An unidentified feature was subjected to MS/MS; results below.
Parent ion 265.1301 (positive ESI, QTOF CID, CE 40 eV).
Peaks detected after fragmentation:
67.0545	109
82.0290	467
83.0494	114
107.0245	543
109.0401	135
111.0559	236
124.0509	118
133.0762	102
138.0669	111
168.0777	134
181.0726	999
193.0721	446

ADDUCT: [M+H]+
FORMULA: C12H16N4O3
GROUPS: aniline nitrogen; nitrile; pyrimidine
SMILES: C(Nc1c(C#N)c(=O)n(C)c(=O)n1C)C1CCOC1
